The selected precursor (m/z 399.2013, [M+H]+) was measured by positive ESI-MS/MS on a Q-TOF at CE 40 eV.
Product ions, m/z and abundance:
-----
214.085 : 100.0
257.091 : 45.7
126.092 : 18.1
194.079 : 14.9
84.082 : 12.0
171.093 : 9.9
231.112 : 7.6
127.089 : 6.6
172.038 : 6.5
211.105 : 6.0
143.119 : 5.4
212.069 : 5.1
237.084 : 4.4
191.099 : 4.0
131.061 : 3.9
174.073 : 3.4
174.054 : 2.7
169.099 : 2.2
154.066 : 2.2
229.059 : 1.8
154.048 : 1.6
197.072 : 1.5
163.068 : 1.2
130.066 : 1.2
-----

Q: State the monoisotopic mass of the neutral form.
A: 398.1930
Q: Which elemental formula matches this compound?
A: C19H25F3N4O2
Q: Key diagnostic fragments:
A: 84.082 = tetrahydropyridinium (piperidine type)
Q: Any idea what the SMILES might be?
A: FC(F)(F)c1ccccc1N1CCC(NC(=O)NC2CCN(C(C)=O)CC2)C1
